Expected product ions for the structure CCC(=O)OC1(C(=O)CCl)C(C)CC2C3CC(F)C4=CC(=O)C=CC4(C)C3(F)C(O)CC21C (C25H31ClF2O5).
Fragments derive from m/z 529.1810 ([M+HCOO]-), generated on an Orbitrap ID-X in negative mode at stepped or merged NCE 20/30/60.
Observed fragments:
44.998:999 73.029:51 147.081:26 173.096:27 185.060:21 189.091:37 220.089:35 279.138:25 409.137:25 427.191:126 447.197:685 463.168:92 483.174:139 529.179:66
